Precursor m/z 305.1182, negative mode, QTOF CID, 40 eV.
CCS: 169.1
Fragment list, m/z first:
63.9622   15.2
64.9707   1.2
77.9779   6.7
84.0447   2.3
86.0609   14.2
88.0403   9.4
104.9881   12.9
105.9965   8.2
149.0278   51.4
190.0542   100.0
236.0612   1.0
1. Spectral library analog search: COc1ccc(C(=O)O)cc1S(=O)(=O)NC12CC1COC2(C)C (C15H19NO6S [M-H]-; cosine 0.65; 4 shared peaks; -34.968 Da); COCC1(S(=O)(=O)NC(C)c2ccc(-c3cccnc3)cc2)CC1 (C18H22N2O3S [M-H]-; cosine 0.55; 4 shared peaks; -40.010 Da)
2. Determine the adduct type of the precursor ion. [M-H]-
3. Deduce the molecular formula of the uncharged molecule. C12H22N2O5S
4. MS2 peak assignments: 190.0542 C7H12NO3S-, 149.0278 C5H9O3S-, 105.9965 C2H4NO2S-, 104.9881 C2H3NO2S-, 88.0403 C3H6NO2-, 86.0609 C4H8NO-, 77.9779 CH2O2S-, 63.9622 O2S-
5. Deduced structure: CC(NS(=O)(=O)CC1CCOC1)C(=O)N1CCOCC1
6. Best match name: N-[1-(morpholin-4-yl)-1-oxopropan-2-yl]-1-(oxolan-3-yl)methanesulfonamide
